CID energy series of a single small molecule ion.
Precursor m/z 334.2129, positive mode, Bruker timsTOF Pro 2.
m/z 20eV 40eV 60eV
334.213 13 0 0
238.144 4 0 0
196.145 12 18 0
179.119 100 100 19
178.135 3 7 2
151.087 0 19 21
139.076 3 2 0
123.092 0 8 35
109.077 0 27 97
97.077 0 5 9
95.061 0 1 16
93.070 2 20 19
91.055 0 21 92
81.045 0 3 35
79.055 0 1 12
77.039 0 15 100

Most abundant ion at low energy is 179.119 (C10H15N2O+); at high energy it is 77.039 (C6H5+).
1. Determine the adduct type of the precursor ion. [M+H]+
2. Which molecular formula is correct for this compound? C18H27N3O3
3. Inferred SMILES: CCn1cc(C2OCCCC2NC(=O)C2CC23CCOCC3)cn1
